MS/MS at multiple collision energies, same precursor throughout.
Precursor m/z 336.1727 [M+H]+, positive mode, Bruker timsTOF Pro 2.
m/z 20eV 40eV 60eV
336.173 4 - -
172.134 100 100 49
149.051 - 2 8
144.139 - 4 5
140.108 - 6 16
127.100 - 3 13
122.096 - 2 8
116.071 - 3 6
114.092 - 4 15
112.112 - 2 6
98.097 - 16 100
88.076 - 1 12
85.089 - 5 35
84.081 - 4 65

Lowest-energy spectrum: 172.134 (C9H18NO2+) on top. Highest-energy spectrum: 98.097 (C6H12N+) on top.
FORMULA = C17H22FN3O3
SMILES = COCC1CN(Cc2nc(-c3ccccc3F)no2)CC(C)(C)O1
